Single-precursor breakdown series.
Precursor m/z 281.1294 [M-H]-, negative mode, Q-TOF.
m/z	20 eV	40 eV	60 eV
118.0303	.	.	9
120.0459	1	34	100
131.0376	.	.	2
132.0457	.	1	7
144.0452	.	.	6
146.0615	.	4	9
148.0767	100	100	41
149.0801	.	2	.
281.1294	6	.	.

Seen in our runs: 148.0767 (C9H10NO-) tops the low-energy scan, 120.0459 (C7H6NO-) tops the high-energy scan.
For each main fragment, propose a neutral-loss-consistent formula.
148.0767 C9H10NO-, 120.0459 C7H6NO-
Molecular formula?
C17H18N2O2
Propose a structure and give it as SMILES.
CC(C(=O)N1CCCc2cccc(O)c21)c1cccnc1
